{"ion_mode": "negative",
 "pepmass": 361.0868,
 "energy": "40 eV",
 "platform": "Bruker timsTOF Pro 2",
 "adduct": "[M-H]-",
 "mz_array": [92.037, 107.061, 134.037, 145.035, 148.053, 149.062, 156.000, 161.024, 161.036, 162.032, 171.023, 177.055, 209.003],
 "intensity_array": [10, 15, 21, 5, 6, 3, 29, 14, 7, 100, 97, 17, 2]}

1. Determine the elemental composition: C17H18N2O5S
2. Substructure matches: amide, sulfone, methoxy, benzene ring, pyridine
3. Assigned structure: COc1ccc2c(c1)CC(C(=O)Nc1cc(S(C)(=O)=O)ccn1)CO2
